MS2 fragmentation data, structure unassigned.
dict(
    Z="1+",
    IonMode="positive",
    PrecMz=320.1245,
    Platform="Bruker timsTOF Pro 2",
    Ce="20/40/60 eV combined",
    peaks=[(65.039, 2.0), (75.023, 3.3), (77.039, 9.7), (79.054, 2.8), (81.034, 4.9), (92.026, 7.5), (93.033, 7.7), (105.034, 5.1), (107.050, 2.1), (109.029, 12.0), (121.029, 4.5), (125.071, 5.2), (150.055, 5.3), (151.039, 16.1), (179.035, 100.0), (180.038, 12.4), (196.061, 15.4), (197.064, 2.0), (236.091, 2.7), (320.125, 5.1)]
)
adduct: [M+H]+
diagnostic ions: 105.034 = benzoyl, 77.039 = phenyl
formula: C15H17N3O5
groups: carboxylic acid; amide; benzene ring
smiles: Cc1nc(C(C)(C)NC(=O)c2cccc(OCC(=O)O)c2)no1
